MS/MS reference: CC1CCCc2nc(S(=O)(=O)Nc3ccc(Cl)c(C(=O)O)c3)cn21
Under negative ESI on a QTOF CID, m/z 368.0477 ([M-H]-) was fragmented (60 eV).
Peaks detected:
m/z       intensità assegnazione
=============================
135.0922  1000      C8H11N2-
92.0382   752       C5H4N2-
88.0208   490       C6H2N-
89.0271   409       C6H3N-
199.0569  344
288.0849  311
133.0752  197       C8H9N2-
125.0042  181
